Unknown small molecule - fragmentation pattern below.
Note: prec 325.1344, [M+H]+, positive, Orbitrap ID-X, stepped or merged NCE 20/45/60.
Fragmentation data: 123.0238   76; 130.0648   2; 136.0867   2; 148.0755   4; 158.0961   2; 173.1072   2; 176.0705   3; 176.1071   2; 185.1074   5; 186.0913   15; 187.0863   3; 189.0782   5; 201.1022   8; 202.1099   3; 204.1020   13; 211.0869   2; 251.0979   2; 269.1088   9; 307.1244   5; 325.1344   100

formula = C19H17FN2O2
smiles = CC1C(=O)N2CCCc3cc(NC(=O)c4ccccc4F)cc1c32
